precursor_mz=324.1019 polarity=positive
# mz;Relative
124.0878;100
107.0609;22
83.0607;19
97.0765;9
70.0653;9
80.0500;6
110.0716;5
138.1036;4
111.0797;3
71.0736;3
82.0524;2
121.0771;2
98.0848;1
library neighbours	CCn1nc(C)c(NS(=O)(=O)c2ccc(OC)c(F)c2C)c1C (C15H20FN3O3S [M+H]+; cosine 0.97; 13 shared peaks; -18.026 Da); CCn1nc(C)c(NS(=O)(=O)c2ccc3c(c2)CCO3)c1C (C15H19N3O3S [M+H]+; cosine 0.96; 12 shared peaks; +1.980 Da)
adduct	[M+H]+
neutral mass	323.0940
formula	C14H17N3O4S
precursor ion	C14H18N3O4S+
groups	carboxylic acid; sulfonamide; benzene ring; pyrazole
smiles	CCn1nc(C)c(NS(=O)(=O)c2ccc(C(=O)O)cc2)c1C
instrument	Bruker timsTOF Pro 2
collision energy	60 eV
ccs	175.7
